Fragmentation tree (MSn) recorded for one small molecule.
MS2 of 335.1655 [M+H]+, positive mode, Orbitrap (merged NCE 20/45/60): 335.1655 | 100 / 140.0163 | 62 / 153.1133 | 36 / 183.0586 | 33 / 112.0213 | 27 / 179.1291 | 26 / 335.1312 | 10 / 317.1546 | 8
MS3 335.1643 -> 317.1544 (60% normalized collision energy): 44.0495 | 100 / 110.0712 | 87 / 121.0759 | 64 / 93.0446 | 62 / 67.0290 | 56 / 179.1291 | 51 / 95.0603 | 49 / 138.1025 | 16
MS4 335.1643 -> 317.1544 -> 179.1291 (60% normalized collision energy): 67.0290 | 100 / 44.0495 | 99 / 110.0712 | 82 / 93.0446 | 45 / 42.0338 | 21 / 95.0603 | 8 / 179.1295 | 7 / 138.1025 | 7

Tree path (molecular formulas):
C15H23N6OS+ -(H2O)-> C15H21N6S+ -(C6H6N2S)-> C9H15N4+
Which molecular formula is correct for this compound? C15H22N6OS. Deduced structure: CCNc1cc(NCCNC(=O)c2sc(C)nc2C)nc(C)n1.
